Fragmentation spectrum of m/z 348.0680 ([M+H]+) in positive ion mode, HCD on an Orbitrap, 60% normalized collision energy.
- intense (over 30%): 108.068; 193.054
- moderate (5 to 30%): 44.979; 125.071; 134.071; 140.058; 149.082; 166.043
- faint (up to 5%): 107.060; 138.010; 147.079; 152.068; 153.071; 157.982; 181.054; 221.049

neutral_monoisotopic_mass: 347.0608. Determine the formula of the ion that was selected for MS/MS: C15H15ClN5OS+. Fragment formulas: 193.054 C8H9N4S+, 149.082 C7H9N4+, 44.979 CHS+. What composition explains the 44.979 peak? CHS+. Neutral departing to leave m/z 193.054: C7H6ClNO. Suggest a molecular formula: C15H14ClN5OS. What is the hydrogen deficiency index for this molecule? 11. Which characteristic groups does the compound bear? amide; thioether; benzene ring; pyrimidine; aryl chloride. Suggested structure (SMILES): Clc1ccc(NC(=O)CSc2nc3nc(C)cc(C)n3n2)cc1.
